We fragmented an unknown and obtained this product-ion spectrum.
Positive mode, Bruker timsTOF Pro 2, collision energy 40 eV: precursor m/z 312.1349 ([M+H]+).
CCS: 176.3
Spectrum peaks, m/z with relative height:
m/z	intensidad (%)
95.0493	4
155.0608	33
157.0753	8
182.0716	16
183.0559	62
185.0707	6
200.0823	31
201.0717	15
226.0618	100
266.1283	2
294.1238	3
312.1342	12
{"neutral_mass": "311.1270", "precursor_ion": "C17H18N3O3+", "fragments": "200.0823 C11H10N3O+, 183.0559 C11H7N2O+, 182.0716 C11H8N3+, 157.0753 C10H9N2+, 155.0608 C10H7N2+", "formula": "C17H17N3O3", "rdbe": "11", "groups": "carboxylic acid; amide; pyridine", "smiles": "O=C(NC1CCCC1C(=O)O)c1ccc(-c2ccccn2)nc1"}
